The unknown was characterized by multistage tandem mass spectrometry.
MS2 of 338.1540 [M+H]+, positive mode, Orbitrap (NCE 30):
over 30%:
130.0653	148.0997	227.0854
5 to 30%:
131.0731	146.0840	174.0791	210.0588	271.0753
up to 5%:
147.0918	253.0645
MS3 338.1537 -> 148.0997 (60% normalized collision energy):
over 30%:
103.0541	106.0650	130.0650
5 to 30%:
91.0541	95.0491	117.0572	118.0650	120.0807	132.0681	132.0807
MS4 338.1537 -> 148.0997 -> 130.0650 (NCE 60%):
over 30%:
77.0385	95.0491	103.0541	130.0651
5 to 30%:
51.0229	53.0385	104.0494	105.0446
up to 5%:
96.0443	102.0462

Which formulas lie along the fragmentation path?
C16H24N3O3S+ -(C7H12NO3S)-> C9H12N2+ -(H4N)-> C9H8N+
Predicted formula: C16H23N3O3S. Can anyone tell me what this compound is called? N-(cyclobutylmethyl)-5-methanesulfonamido-1,2,3,4-tetrahydroisoquinoline-2-carboxamide. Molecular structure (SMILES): CS(=O)(=O)Nc1cccc2c1CCN(C(=O)NCC1CCC1)C2.
